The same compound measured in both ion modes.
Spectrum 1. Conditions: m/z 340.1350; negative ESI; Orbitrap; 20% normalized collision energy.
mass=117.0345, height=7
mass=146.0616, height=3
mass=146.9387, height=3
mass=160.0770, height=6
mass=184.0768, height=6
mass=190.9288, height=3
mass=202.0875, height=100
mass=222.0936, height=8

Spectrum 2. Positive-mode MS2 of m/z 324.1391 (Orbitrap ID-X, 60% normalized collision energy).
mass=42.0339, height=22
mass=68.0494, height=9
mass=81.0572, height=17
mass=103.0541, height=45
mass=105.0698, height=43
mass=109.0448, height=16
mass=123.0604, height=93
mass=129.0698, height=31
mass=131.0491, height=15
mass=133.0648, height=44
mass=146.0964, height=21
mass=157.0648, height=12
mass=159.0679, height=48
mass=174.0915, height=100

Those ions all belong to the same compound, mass 341.1423 from 340.1350 as [M-H]-; 341.1424 from 324.1391 as [M+H-H2O]+.
Neutral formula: C20H20FNO3
MS2 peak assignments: from the [M-H]- precursor, 222.0936 C12H13FNO2-, 202.0875 C12H12NO2-, 184.0768 C12H10NO-, 160.0770 C10H10NO-, 117.0345 C8H5O-
Compound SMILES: CC(O)(CNC(=O)CCc1ccccc1F)c1cc2ccccc2o1
